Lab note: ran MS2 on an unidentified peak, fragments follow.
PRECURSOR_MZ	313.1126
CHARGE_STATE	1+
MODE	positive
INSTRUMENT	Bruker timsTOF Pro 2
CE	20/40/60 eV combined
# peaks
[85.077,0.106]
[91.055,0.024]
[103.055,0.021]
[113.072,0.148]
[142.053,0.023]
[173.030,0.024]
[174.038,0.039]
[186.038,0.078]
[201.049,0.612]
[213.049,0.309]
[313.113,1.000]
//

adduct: [M+H]+
formula: C16H16N4OS
smiles: c1cccc(-c2nc3sccn3c2CN2CCNC(=O)C2)c1
